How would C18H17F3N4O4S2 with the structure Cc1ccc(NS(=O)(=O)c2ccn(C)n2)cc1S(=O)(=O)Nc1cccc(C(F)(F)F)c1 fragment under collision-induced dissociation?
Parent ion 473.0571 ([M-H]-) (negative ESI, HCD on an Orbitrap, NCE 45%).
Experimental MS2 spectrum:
81.0455 44 C4H5N2-
104.0505 39 C7H6N-
120.0454 63
122.0612 70
168.0127 999 C7H6NO2S-
249.0581 56
263.0821 39
327.0451 38
328.0527 66
